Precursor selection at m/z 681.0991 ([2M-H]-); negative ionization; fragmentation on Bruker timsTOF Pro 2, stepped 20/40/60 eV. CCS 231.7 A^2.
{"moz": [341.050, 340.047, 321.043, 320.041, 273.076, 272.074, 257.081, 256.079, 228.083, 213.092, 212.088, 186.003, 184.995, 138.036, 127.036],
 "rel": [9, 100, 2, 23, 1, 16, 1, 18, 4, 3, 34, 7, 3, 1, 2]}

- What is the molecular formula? C15H13F2NO4S
- Fragment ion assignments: 186.003 C7H5FNO2S-
- Putative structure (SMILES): C(=O)(O)c1cccc(CNS(=O)(=O)Cc2c(F)cccc2F)c1
